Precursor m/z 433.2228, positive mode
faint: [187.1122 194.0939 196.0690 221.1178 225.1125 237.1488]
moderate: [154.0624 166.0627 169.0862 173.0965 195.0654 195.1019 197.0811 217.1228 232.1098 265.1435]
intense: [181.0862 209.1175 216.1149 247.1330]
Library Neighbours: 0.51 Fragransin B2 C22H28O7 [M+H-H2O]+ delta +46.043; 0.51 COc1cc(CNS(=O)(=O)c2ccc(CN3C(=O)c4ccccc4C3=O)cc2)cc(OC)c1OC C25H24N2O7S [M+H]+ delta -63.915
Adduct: [M+H]+
Candidate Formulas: C19H35F3O5S (-0.5 ppm), C24H36Cl2F2 (-1.6 ppm), C24H32O7 (+1.7 ppm), C19H33ClF4N2O2 (-2.6 ppm), C18H39ClFN2O2PS (+3.0 ppm); 63 CHNOPSFCl formulas within 5 ppm
Formula: C24H32O7
Fragments: 247.1330 C15H19O3+, 216.1149 C14H16O2+, 181.0862 C10H13O3+
Class: Furanoid lignans / Tetrahydrofuran lignans
Np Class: Shikimates and Phenylpropanoids; Lignans
Groups: methoxy; benzene ring
Smiles: COc1cc(C2OC(c3cc(OC)c(OC)c(OC)c3)C(C)C2C)cc(OC)c1OC
Name: (2R,3R,4R,5R)-3,4-dimethyl-2,5-bis(3,4,5-trimethoxyphenyl)oxolane
Reported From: Virola surinamensis, Piper solmsianum and 2 more
Instrument: Orbitrap ID-X
Collision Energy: 30% (normalized)
